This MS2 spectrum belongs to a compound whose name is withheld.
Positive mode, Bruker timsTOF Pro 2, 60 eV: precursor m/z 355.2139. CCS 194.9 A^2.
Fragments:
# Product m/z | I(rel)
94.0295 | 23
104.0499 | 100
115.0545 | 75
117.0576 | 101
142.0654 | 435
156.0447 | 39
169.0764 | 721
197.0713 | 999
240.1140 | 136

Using [M+H]+, the arithmetic 355.2139 - 1.0073 gives 354.2066 Da for M.
Accurate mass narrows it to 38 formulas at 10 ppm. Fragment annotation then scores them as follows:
C11H28FN8O2P +2.6 ppm, 48%
C20H26N4O2 +3.0 ppm, 99%
C10H24F2N10O2 +4.1 ppm, 69%
C13H23FN10O +7.3 ppm, 32%
C25H26N2 -8.4 ppm, 54%
Of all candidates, C20H26N4O2 explains the product ions best (+3.0 ppm, RDBE 10).
Observed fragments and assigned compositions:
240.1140 C14H14N3O+, loss of C6H13NO
197.0713 C12H9N2O+, loss of C8H18N2O
169.0764 C11H9N2+, loss of C9H18N2O2
Which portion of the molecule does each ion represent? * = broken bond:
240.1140 *CCNC(=O)c1cnc(-c2ccccc2)nc1C
197.0713 *C(=O)c1cnc(-c2ccccc2)nc1C
169.0764 *c1cnc(-c2ccccc2)nc1C
Answer: N-[2-(2,2-dimethylmorpholin-4-yl)ethyl]-4-methyl-2-phenylpyrimidine-5-carboxamide; C20H26N4O2; Cc1nc(-c2ccccc2)ncc1C(=O)NCCN1CCOC(C)(C)C1
